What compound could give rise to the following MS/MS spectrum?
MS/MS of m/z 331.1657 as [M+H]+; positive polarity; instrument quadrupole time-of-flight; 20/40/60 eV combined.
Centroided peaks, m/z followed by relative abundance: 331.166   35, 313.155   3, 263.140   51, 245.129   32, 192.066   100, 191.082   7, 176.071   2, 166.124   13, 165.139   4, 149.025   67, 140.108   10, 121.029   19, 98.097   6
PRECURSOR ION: C18H23N2O4+
FRAGMENTS: 263.140 C14H19N2O3+; 245.129 C14H17N2O2+; 192.066 C10H10NO3+; 191.082 C10H11N2O2+; 166.124 C10H16NO+; 149.025 C8H5O3+; 140.108 C8H14NO+; 121.029 C7H5O2+
FORMULA: C18H22N2O4
RDBE: 9
GROUPS: carboxylic acid; amide; benzene ring; piperazine
NAME: 3-(4-cyclopropanecarbonyl-2,2-dimethylpiperazine-1-carbonyl)benzoic acid
SMILES: CC1(C)CN(C(=O)C2CC2)CCN1C(=O)c1cccc(C(=O)O)c1
